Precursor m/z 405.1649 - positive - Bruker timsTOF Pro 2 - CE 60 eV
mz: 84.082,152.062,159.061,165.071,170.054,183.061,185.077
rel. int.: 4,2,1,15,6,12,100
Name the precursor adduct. [M+H]+
Formula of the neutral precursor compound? C21H25FN2O3S
Functional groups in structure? amide; sulfonamide; benzene ring; piperidine; aryl fluoride
Output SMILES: CCS(=O)(=O)N1CCC(C(=O)NCc2ccc(-c3ccccc3)cc2F)CC1
